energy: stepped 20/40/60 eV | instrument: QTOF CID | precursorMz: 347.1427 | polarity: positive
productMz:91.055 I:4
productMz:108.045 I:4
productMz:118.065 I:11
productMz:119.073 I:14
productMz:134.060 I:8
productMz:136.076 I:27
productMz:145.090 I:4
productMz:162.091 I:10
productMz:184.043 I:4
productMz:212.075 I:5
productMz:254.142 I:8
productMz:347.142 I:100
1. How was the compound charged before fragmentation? [M+H]+
2. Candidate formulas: C18H22N2O3S (+0.9 ppm), C11H22N8OS2 (-1.1 ppm), C15H20F2N2O5 (+4.0 ppm), C13H22F4N2O2S (+4.7 ppm), C10H19ClN10O2 (-7.7 ppm); 77 CHNOPSFCl formulas within 10 ppm
3. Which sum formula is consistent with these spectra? C18H22N2O3S
4. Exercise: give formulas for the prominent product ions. 136.076 C8H10NO+; 119.073 C8H9N+; 118.065 C8H8N+
5. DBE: 9
6. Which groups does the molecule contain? sulfone; phenol; aniline nitrogen; benzene ring; piperazine
7. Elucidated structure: CCS(=O)(=O)c1ccc(N2CCN(c3ccc(O)cc3)CC2)cc1
